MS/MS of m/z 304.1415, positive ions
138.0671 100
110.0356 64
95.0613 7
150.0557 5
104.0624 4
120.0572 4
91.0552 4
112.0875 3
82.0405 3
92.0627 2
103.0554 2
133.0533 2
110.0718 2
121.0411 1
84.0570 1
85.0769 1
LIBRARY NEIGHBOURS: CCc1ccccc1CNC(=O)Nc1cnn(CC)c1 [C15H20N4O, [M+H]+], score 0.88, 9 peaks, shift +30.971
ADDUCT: [M+H]+
CANDIDATE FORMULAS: C14H17N5O3 (+3.6 ppm), C12H14FN9 (-4.6 ppm), C10H23ClFN3O4 (-6.2 ppm), C11H21N5O3S (-7.5 ppm), C19H17N3O (-9.7 ppm); 29 CHNOPSFCl formulas within 10 ppm
FORMULA: C14H17N5O3
PRECURSOR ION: C14H18N5O3+
FRAGMENTS: 150.0557 C8H8NO2+; 138.0671 C6H8N3O+; 120.0572 C6H6N3+; 112.0875 C5H10N3+; 110.0356 C4H4N3O+; 104.0624 C8H8+; 95.0613 C5H7N2+; 91.0552 C7H7+
SMILES: CCn1cc(NC(=O)NCCc2ccc([N+](=O)[O-])cc2)cn1
INSTRUMENT: Bruker timsTOF Pro 2
COLLISION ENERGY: 40 eV
